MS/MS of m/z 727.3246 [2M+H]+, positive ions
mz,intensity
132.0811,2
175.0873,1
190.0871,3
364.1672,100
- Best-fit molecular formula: C21H21N3O3
- Which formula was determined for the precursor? C42H43N6O6+
- RDBE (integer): 13
- Tentative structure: Cc1ccc2[nH]c(C(=O)NC(C)c3cccc(N4CCOC4=O)c3)cc2c1
- Which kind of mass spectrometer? Bruker timsTOF Pro 2
- Which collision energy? 20 eV
- CCS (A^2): 257.9
